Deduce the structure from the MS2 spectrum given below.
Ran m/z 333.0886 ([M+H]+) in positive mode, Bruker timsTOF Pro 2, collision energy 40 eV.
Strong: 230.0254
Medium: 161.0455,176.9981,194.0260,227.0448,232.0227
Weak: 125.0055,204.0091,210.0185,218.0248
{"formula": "C14H15F3N2O2S", "rdbe": "7", "name": "N-{2-[(2-cyanoethyl)sulfanyl]-5-(trifluoromethyl)phenyl}-2-methoxypropanamide", "smiles": "COC(C)C(=O)Nc1cc(C(F)(F)F)ccc1SCCC#N"}
